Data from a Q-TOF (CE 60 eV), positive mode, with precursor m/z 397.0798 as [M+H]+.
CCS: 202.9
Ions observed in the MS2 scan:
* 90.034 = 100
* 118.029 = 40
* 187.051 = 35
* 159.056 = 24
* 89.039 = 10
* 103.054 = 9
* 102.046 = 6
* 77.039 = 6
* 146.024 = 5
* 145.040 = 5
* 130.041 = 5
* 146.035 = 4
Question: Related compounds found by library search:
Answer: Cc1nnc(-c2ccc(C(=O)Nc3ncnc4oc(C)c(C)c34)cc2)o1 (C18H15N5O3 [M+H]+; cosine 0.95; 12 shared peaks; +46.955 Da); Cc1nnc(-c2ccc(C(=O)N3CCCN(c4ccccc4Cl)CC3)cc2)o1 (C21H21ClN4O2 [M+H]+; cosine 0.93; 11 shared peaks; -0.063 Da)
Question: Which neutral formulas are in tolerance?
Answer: C23H15ClF2O2 (-0.9 ppm), C19H16N4O2S2 (+2.7 ppm), C13H20F4O5S2 (+9.3 ppm), C10H18Cl2N10OS (-9.5 ppm); 224 CHNOPSFCl formulas within 10 ppm
Question: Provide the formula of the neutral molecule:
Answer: C19H16N4O2S2
Question: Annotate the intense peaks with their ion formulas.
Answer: 187.051 C10H7N2O2+, 159.056 C9H7N2O+, 145.040 C8H5N2O+, 118.029 C7H4NO+, 90.034 C6H4N+, 89.039 C7H5+, 77.039 C6H5+
Question: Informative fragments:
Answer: 77.039 = phenyl
Question: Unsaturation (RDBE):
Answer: 14
Question: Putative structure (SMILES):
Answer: Cc1nnc(-c2ccc(C(=O)Nc3nc(-c4ccc(C)s4)c(C)s3)cc2)o1
Question: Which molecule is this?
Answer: 4-(5-methyl-1,3,4-oxadiazol-2-yl)-N-[5-methyl-4-(5-methylthiophen-2-yl)-1,3-thiazol-2-yl]benzamide
